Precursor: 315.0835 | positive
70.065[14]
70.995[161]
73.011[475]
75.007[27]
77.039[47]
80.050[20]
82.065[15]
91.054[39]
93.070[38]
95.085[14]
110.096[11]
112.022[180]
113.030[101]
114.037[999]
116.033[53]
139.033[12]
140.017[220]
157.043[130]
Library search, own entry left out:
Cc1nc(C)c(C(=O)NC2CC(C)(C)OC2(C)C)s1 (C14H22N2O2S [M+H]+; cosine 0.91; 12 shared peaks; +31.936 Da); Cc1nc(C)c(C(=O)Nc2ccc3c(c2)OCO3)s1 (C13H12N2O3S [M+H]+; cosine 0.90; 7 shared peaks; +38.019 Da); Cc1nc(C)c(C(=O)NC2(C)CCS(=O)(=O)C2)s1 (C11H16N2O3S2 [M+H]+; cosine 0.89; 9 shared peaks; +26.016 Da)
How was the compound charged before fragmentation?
[M+H]+
Calc. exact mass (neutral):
314.0759
Which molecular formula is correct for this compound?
C13H18N2O3S2
Record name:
N-{8,8-dioxo-8lambda6-thiabicyclo[3.2.1]octan-3-yl}-2,4-dimethyl-1,3-thiazole-5-carboxamide
Q: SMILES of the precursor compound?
Cc1nc(C)c(C(=O)NC2CC3CCC(C2)S3(=O)=O)s1
Instrument:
Bruker timsTOF Pro 2
Which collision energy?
60 eV
CCS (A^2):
175.4
